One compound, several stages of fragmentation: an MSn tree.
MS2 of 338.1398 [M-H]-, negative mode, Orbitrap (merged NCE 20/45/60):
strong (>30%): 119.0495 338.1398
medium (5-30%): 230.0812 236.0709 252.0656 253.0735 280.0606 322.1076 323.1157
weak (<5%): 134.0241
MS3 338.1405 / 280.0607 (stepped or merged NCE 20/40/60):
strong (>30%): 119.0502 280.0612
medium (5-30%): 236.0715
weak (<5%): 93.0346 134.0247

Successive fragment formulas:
C20H20NO4-, minus C4H10 gives C16H10NO4-
formula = C20H21NO4
smiles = CCCC(=O)Nc1ccc2c(c1)C(=O)CC(c1ccc(OC)cc1)O2
